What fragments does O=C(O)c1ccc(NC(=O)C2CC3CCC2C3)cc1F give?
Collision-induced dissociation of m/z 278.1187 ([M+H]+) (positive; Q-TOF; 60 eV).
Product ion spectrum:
[67.0554,0.060] [C5H7+],
[77.0396,0.049],
[79.0550,0.026],
[91.0547,0.036] [C7H7+],
[92.0501,0.063],
[93.0705,0.129],
[95.0299,0.094] [C6H4F+],
[95.0865,1.000] [C7H11+],
[111.0501,0.032],
[112.0565,0.046] [C6H7FN+],
[138.0366,0.036] [C7H5FNO+]
